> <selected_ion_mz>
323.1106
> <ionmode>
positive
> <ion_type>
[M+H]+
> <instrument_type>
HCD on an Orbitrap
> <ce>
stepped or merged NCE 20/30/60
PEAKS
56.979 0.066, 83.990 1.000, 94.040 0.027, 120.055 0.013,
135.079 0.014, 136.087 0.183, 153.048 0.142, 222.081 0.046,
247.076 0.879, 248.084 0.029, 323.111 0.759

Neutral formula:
C13H18N6S2
Proposed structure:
CCCSCc1nnc2sc(-c3cc(C(C)C)[nH]n3)nn12
